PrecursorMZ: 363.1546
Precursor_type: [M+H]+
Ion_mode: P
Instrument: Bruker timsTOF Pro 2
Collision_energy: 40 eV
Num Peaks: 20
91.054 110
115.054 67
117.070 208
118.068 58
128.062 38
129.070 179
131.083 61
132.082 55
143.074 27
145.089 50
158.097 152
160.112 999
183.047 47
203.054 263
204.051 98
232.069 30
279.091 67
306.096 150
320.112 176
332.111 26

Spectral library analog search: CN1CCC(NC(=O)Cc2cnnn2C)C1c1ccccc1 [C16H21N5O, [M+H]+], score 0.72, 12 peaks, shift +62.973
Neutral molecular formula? C17H17F3N6
Elemental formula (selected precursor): C17H18F3N6+
Which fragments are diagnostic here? 91.054 = benzyl/tropylium
What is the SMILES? CN1CCC(Nc2cc(C(F)(F)F)nc3ncnn23)C1c1ccccc1
Name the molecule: 1-methyl-2-phenyl-N-[5-(trifluoromethyl)-[1,2,4]triazolo[1,5-a]pyrimidin-7-yl]pyrrolidin-3-amine
